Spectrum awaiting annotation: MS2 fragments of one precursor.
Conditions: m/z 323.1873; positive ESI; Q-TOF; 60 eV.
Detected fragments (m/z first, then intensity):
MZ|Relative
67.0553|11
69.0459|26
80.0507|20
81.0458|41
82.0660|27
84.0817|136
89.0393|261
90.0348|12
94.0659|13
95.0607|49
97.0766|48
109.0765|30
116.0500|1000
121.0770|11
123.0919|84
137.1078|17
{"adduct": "[M+H]+", "fragments": "123.0919 C7H11N2+; 116.0500 C8H6N+; 109.0765 C6H9N2+; 97.0766 C5H9N2+; 95.0607 C5H7N2+; 89.0393 C7H5+; 84.0817 C5H10N+; 81.0458 C4H5N2+", "formula": "C19H22N4O", "rdbe": "11", "smiles": "CCn1cc(C2CCN(C(=O)Cc3ccc(C#N)cc3)CC2)cn1"}
